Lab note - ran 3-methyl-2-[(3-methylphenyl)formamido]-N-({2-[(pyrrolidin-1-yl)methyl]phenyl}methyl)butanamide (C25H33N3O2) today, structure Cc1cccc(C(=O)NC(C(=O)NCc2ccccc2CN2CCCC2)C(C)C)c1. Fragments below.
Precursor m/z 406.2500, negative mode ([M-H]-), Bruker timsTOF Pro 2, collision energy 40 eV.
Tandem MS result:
130.067:12 134.061:27 190.123:20 216.103:29 233.130:100 271.133:17 314.188:16 406.251:56
